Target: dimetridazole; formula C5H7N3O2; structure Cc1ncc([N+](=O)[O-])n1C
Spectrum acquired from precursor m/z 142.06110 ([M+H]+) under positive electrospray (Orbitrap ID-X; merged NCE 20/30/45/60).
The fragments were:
42.03381;0.10
54.03375;0.31
55.04157;0.12
56.04940;0.15
68.04936;0.02
81.04459;0.41
95.06029;0.48
96.06812;0.61
112.06311;0.09
142.06120;1.00
